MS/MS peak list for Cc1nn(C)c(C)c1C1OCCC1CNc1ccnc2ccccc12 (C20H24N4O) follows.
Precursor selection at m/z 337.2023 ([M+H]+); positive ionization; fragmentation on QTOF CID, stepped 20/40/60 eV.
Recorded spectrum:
mz,intensity,formula
157.076,100,C10H9N2+
337.203,37,C20H25N4O+
156.069,31,C10H8N2+
181.134,9,C10H17N2O+
129.058,5,C9H7N+
130.065,2,C9H8N+
248.119,2,
CCS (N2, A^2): 180.3
